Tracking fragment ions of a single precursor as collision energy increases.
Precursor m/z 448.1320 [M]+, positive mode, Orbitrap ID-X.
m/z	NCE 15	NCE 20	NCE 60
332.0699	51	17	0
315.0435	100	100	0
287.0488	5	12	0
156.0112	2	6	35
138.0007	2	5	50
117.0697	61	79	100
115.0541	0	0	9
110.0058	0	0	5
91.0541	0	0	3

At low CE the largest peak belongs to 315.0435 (C15H11N2O4S+); by high CE, 117.0697 (C9H9+) is largest.
FRAGMENTS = 332.0699 C15H14N3O4S+; 315.0435 C15H11N2O4S+; 156.0112 C6H6NO2S+; 138.0007 C6H4NOS+; 117.0697 C9H9+
FORMULA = C24H22N3O4S+
SMILES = COc1ccccc1N1C(=O)C2SC=CC2=[N+](CC(=O)NC2CCc3ccccc32)C1=O
